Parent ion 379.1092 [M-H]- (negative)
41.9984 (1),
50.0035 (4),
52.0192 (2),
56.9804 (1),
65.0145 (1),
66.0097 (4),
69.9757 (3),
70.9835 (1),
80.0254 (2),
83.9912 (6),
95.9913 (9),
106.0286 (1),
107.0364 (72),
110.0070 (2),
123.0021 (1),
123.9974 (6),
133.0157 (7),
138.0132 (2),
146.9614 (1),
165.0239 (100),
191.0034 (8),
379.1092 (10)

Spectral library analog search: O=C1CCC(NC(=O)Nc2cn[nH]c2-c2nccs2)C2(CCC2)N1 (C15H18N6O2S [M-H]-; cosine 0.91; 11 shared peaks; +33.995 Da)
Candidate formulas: C17H16N8OS (-0.8 ppm), C14H22F5O4P (-2.9 ppm), C11H18ClF5N6O (+3.7 ppm), C19H25ClN2S2 (+4.5 ppm); 73 CHNOPSFCl formulas within 5 ppm
Empirical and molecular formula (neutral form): C17H16N8OS
Elemental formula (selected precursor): C17H15N8OS-
Formula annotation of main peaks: 191.0034 C7H3N4OS-; 165.0239 C6H5N4S-; 107.0364 C4H3N4-
Which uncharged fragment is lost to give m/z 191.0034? C10H12N4
Double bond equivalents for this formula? 14
Proposed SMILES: O=C(NCc1ccccc1Cn1cncn1)Nc1cn[nH]c1-c1nccs1
Instrument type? Orbitrap ID-X, MSn scans merged into one pseudo-MS2
Which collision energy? merged NCE 20/30/40/60
